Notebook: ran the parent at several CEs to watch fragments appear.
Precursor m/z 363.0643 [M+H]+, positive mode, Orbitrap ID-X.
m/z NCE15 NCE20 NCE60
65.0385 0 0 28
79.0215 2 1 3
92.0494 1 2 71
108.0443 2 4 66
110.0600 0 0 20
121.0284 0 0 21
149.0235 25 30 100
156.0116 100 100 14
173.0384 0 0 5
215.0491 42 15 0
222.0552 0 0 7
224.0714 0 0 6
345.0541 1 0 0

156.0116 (C6H6NO2S+) is most intense at low collision energy but is overtaken by 149.0235 (C8H5O3+) at high collision energy.
Best-fit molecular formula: C16H14N2O6S. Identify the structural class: Anilides. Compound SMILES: CC(=O)NS(=O)(=O)c1ccc(NC(=O)c2ccccc2C(=O)O)cc1. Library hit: Phthalylsulfacetamide.
